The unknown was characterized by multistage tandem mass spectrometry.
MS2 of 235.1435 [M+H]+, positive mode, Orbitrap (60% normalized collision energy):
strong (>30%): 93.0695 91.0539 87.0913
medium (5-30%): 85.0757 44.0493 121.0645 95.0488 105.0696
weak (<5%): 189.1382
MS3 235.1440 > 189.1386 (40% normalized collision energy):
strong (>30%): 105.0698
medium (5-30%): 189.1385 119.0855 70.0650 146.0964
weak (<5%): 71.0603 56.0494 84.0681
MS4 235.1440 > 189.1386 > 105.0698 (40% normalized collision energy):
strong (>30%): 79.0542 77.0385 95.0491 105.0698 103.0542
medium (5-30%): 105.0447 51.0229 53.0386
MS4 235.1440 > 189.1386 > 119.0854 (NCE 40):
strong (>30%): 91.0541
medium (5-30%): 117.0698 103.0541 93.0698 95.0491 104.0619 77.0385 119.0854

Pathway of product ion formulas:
C13H19N2O2+ -(CH2O2)-> C12H17N2+ -(C4H8N2)-> C8H9+
What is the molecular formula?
C13H18N2O2
Connectivity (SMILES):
C1CNCCN1C(C(=O)O)c1cccc(C)c1
